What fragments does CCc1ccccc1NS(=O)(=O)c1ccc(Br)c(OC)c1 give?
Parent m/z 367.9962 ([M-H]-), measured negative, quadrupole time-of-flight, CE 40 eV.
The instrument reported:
{"mz_values": [78.919,169.936,185.932,233.900,246.977,248.922,273.989,289.012],
 "intensity_values": [1.00,0.73,1.00,0.73,0.16,0.25,0.12,0.37]}
